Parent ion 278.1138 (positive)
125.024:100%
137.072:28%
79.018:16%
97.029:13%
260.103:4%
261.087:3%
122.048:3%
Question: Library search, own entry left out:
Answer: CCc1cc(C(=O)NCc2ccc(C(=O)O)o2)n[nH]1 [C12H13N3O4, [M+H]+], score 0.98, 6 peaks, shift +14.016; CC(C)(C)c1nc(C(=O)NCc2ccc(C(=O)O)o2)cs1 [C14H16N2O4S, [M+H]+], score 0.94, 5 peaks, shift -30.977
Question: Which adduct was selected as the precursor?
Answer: [M+H]+
Question: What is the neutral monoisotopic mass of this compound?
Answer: 277.1063
Question: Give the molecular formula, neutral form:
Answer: C13H15N3O4
Question: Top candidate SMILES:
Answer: CC(C)c1cc(C(=O)NCc2ccc(C(=O)O)o2)n[nH]1
Question: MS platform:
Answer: Bruker timsTOF Pro 2
Question: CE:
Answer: stepped 20/40/60 eV
Question: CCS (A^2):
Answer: 163.5
